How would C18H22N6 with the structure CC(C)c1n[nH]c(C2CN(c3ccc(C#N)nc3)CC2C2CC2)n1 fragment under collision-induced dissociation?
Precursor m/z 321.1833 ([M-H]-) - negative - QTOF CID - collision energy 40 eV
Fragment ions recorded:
Mass,Abundance,Ion
118.0407,138,C6H4N3-
123.0803,112,C6H9N3-
149.0954,59,C8H11N3-
173.0957,40,C10H11N3-
174.1037,488,C10H12N3-
175.1113,179,C10H13N3-
184.0876,62,C11H10N3-
188.1193,207,C11H14N3-
190.1353,999,C11H16N3-
253.1218,43,C13H13N6-
305.1522,61,C17H17N6-
321.1849,164,C18H21N6-
Collision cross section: 186.7
